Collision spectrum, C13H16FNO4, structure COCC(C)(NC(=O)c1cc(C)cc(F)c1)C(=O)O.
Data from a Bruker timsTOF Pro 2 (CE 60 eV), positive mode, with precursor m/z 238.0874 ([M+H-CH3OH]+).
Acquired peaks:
+++ [above 30% of base peak]: [109.0460]
++ [5-30%]: [83.0312; 91.0529; 122.0530; 125.0369; 136.0566; 148.0550]
